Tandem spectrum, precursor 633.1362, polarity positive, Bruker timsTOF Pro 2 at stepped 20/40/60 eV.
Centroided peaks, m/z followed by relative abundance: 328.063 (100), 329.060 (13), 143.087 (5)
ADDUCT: [2M+Na]+
NEUTRAL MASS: 305.0733
FORMULA: C12H16FNO5S
SMILES: CCCN(CC(=O)O)S(=O)(=O)c1ccc(OC)c(F)c1
NAME: 2-(N-propyl-3-fluoro-4-methoxybenzenesulfonamido)acetic acid
